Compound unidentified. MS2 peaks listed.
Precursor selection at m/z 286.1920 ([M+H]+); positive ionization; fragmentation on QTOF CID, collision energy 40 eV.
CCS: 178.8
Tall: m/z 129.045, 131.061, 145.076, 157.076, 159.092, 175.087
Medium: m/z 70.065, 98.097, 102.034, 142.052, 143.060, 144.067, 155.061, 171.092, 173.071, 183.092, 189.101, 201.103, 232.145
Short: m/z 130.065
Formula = C17H23N3O
Smiles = CN(CC1CC1)CC1CN(c2ccc(C#N)cc2)CCO1
